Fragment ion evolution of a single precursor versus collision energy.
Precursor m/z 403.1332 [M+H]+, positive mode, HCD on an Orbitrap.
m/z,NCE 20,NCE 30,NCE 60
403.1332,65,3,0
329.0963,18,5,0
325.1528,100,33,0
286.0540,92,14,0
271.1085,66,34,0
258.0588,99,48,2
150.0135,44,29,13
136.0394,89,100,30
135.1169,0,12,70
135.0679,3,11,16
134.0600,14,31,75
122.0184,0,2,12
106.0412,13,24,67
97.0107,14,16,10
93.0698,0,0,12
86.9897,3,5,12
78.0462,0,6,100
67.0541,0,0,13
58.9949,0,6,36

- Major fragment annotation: 329.0963 C17H17N2O3S+, 286.0540 C15H12NO3S+, 271.1085 C15H15N2O3+, 258.0588 C14H12NO2S+, 150.0135 C8H6OS+, 136.0394 C7H6NO2+, 135.0679 C8H9NO+, 134.0600 C8H8NO+
- Composition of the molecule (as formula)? C20H22N2O5S
- Deduced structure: CCOC(=O)C1CSC(Cc2ccc(OCc3ccc([N+](=O)[O-])cc3)cc2)N1
